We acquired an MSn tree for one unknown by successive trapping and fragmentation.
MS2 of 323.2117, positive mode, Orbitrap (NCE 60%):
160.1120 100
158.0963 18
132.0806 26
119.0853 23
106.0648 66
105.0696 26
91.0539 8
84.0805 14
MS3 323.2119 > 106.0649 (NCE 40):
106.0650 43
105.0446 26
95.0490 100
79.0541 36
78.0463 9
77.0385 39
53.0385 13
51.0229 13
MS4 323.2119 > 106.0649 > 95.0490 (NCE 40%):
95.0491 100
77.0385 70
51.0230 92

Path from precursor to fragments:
C21H27N2O+ -(C14H19NO)-> C7H8N+
Adduct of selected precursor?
[M+H]+
Assigned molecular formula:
C21H26N2O
Compound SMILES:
N(CC1CCCN1c1ccccc1)C(=O)CCc1ccccc1C
